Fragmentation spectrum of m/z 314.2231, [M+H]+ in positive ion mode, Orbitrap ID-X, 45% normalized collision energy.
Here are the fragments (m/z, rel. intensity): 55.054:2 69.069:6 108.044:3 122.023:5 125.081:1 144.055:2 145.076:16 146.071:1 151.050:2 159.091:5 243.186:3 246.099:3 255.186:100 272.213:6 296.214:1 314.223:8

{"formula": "C19H27N3O", "smiles": "c1(CCNC(C)=O)nc2ccccc2n1CCC1CCCCC1"}
